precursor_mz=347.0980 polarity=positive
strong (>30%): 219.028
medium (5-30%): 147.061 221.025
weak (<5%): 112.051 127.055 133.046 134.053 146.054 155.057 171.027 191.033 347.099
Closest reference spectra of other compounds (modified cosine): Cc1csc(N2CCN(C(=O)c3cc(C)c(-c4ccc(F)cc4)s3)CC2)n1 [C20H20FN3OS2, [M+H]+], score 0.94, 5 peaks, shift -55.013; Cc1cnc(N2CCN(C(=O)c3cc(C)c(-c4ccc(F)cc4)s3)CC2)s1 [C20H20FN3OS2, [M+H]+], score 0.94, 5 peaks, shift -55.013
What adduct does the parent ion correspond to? [M+H]+
So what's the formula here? C16H15FN4O2S
Identify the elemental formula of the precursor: C16H16FN4O2S+
Major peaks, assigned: 219.028 C12H8FOS+
SMILES: [nH]1c(CCNC(=O)c2cc(-c3ccc(F)cc3)c(C)s2)n[nH]c1=O
Compound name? 4-(4-fluorophenyl)-5-methyl-N-[2-(5-oxo-4,5-dihydro-1H-1,2,4-triazol-3-yl)ethyl]thiophene-2-carboxamide
Instrument: Bruker timsTOF Pro 2
CE: 20/40/60 eV combined
Collision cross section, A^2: 189.8
